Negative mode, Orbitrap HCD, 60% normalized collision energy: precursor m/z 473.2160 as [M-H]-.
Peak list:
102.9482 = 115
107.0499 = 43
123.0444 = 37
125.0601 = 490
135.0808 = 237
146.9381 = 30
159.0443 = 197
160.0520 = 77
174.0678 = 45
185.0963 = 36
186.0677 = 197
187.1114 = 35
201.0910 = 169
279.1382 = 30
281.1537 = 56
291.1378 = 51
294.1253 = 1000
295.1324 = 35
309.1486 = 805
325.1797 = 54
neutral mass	474.2254
precursor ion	C26H33O8-
fragments	309.1486 C20H21O3-, 294.1253 C19H18O3-, 125.0601 C7H9O2-
formula	C26H34O8
rdbe	10
class	Lipids and lipid-like molecules > Steroids and steroid derivatives > Pregnane steroids
groups	carboxylic acid; ester; ketone; alcohol; steroid-type tetracycle
smiles	C1CC(O)(C(=O)COC(=O)CCC(=O)O)C2(C)CC(O)C3C(CC(C)C4=CC(=O)C=CC43C)C12
name	Methylprednisolone hemisuccinate
